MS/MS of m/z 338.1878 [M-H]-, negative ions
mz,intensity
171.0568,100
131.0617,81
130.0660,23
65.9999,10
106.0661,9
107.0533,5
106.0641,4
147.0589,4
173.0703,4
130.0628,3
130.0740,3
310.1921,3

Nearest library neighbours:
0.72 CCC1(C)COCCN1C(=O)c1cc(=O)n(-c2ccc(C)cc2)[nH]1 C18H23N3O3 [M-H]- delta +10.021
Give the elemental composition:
C20H25N3O2
Precursor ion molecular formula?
C20H24N3O2-
For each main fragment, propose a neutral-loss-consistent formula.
171.0568 C10H7N2O-, 131.0617 C8H7N2-, 130.0660 C9H8N-, 106.0661 C7H8N-, 65.9999 C3NO-
Precursor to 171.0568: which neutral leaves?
C10H17NO
Annotated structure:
C1CCC2C(C1)CC(C)N2C(=O)c1cc(=O)n(-c2ccc(C)cc2)[nH]1
Instrument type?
Bruker timsTOF Pro 2
Collision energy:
60 eV
CCS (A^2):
189.5
